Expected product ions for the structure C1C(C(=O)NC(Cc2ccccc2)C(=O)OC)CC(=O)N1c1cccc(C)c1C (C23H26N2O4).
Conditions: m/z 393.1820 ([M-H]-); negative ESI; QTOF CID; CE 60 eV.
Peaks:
214.0859 11 C13H12NO2-
186.0563 14 C11H8NO2-
185.0589 12
172.0761 8 C11H10NO-
156.0819 9 C11H10N-
120.0819 28 C8H10N-
118.0664 63 C8H8N-
117.0343 18 C8H5O-
116.0510 100 C8H6N-
115.0556 18 C9H7-
110.0244 21 C5H4NO2-
109.0174 14 C5H3NO2-
98.0257 14 C4H4NO2-
94.0307 42 C5H4NO-
82.0305 32 C4H4NO-
70.0301 12 C3H4NO-
CCS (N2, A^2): 202.6
